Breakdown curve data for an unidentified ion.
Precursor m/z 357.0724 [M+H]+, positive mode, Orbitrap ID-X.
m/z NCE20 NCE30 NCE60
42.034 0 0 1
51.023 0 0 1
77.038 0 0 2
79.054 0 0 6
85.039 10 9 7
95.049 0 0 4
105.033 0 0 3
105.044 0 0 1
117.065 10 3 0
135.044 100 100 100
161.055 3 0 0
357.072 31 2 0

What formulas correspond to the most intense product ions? 135.044 C8H7O2+
State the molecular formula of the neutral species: C18H16N2O2S2
Structure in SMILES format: c1nc(SCc2ccc3c(c2)OCO3)c2c3c(sc2n1)CCCC3
